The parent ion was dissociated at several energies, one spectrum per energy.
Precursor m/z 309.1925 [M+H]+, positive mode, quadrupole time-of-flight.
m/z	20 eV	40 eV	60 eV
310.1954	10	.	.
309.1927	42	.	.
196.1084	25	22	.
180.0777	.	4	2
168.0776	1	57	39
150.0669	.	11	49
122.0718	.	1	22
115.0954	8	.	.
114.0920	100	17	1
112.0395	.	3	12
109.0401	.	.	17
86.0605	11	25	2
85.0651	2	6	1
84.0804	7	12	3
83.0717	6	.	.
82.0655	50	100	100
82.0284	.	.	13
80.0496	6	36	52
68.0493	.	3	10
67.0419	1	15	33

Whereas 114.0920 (C6H12NO+) is the most intense fragment under gentle conditions, 82.0655 (C5H8N+) prevails under harsh ones.
{"formula": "C15H24N4O3", "smiles": "CCOC(=O)c1cnc(N(C)C2CCN(OC)CC2)nc1C"}
